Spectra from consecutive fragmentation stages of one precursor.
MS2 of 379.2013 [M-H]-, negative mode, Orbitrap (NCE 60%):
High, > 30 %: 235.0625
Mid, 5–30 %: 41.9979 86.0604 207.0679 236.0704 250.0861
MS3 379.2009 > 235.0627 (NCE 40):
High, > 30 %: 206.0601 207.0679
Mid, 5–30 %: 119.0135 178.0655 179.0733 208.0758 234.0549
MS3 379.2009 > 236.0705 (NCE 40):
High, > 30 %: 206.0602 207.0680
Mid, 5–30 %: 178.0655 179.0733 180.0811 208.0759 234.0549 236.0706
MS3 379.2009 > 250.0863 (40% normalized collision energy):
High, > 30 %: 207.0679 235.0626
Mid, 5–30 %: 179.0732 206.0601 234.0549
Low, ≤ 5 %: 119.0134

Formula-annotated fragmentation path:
C23H27N2O3- -(C7H15NO)-> C16H12NO2-
1. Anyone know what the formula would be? C23H28N2O3
2. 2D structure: CCCC(=O)NCC(c1ccc(OCC)c(OC)c1)c1c[nH]c2ccccc12
